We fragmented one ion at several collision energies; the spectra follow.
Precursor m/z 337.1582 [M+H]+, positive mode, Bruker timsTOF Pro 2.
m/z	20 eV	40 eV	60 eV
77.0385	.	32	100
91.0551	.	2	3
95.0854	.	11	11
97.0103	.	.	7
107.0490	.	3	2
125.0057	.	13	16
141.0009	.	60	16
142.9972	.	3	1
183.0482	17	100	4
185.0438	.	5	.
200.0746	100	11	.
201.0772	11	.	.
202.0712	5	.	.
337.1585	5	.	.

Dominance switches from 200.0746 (C9H14NO2S+) to 77.0385 (C6H5+) across the collision energy range.
Fragments: 200.0746 C9H14NO2S+; 183.0482 C9H11O2S+; 141.0009 C6H5O2S+; 125.0057 C6H5OS+; 95.0854 C7H11+; 77.0385 C6H5+
Formula: C17H24N2O3S
Smiles: O=C(NCCCS(=O)(=O)c1ccccc1)NC1CC2CCC1C2
